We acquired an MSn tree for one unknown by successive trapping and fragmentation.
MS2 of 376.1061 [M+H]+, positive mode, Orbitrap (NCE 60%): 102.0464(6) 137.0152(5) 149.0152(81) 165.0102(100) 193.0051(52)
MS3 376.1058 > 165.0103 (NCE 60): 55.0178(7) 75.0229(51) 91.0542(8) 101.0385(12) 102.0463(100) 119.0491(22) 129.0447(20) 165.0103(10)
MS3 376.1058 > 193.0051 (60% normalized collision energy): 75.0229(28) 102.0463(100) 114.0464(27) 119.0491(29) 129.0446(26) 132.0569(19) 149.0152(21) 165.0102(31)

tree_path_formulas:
C18H19ClN3O4+ -(C9H13N3O3)-> C9H6ClO+
C18H19ClN3O4+ -(C8H13N3O2)-> C10H6ClO2+
{"formula": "C18H18ClN3O4", "smiles": "COC1CC(c2nnc(C)o2)N(C(=O)C2=Cc3cc(Cl)ccc3OC2)C1", "name": "2-[(2R,4R)-1-(6-chloro-2H-chromene-3-carbonyl)-4-methoxypyrrolidin-2-yl]-5-methyl-1,3,4-oxadiazole"}
